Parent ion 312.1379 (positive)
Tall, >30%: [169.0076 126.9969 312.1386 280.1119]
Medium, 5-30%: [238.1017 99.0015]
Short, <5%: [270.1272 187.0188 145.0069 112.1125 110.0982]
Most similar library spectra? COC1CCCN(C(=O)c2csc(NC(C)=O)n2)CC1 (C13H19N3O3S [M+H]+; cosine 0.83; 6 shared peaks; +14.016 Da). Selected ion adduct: [M+H]+. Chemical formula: C14H21N3O3S. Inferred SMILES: COCC1CCCCN(C(=O)c2csc(NC(C)=O)n2)C1. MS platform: Bruker timsTOF Pro 2. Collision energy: stepped 20/40/60 eV. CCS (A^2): 169.5.
